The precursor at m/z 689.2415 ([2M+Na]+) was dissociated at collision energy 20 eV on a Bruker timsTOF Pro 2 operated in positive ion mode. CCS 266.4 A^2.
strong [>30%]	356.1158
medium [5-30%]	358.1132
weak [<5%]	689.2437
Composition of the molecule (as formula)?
C15H19N5O2S
